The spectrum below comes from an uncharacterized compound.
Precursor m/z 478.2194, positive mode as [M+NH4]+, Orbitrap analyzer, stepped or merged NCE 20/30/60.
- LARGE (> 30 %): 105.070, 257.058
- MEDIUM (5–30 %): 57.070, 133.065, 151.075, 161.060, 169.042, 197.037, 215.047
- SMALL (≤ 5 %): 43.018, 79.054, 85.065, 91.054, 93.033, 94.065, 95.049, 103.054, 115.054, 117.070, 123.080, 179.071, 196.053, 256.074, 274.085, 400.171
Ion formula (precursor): C22H37ClNO8+
The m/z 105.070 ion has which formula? C8H9+
Any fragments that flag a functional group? 57.070 = butyl cation
Formula: C22H33ClO8
What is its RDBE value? 6
Q: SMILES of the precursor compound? CC(=O)OC1CC2C(COC(=O)CC(C)C)=COC(OC(=O)CC(C)C)C2C1(O)CCl
Known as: Chlorovaltrate K
